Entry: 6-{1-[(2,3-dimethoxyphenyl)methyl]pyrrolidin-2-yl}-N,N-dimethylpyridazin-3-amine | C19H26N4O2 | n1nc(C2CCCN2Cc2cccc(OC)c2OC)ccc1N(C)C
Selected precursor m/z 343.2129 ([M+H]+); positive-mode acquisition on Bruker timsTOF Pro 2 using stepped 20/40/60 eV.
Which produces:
m/z (Th)	91.0547	121.0671	124.0875	135.0446	136.0526	151.0761	164.1190	176.1187	191.1288	220.1334	274.1543	343.2131
INTENSITY	175	37	75	212	1000	431	196	61	28	186	28	631
